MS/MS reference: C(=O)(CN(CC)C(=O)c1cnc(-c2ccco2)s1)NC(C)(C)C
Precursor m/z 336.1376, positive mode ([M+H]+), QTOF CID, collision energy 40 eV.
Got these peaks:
strong (>30%): 177.996 [C8H4NO2S+] 150.001 [C7H4NOS+]
medium (5-30%): 152.017 [C7H6NOS+]
weak (<5%): 124.022 [C6H6NS+] 102.055
CCS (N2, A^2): 182.1
